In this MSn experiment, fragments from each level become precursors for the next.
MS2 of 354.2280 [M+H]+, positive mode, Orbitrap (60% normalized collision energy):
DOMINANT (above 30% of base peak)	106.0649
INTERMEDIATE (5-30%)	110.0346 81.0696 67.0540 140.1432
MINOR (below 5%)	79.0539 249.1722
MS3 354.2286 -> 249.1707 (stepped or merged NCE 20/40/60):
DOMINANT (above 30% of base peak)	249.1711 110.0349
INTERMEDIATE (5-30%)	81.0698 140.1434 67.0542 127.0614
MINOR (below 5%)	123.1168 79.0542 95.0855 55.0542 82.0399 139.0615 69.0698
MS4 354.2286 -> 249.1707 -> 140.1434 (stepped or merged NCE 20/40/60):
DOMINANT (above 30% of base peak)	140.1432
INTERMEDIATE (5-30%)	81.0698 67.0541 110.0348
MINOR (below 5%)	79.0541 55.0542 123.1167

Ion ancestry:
C20H28N5O+ -(C7H7N)-> C13H21N4O+ -(C4H3N3O)-> C9H18N+
formula	C20H27N5O
smiles	CC1CCN(C(=O)Nc2ccn(CCc3ccncc3)n2)CC12CCC2
